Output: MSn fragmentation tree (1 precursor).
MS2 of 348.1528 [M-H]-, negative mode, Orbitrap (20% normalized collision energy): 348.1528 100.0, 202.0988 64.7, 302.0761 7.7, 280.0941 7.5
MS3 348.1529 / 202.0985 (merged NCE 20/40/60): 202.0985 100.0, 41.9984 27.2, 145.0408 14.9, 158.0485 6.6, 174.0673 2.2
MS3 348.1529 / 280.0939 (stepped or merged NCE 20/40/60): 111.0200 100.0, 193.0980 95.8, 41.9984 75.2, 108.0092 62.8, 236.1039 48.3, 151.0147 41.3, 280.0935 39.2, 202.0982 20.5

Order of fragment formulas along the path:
C18H20F2N3O2-, minus C7H8F2O gives C11H12N3O-
Suggest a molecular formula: C18H21F2N3O2. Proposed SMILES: CCN(Cc1nc2ccccc2c(=O)[nH]1)C(=O)C1CCC(F)(F)CC1.
